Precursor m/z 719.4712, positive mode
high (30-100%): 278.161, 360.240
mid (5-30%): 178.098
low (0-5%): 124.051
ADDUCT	[2M+H]+
FORMULA	C19H29N5O2
PRECURSOR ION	C38H59N10O4+
FRAGMENTS	360.240 C19H30N5O2+; 278.161 C13H20N5O2+; 178.098 C9H12N3O+; 124.051 C5H6N3O+
SMILES	O=C1NCCCN1C1CCN(c2cncc(OC3CCCCC3)n2)CC1
INSTRUMENT	Bruker timsTOF Pro 2
COLLISION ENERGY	20/40/60 eV combined
CCS	277.4
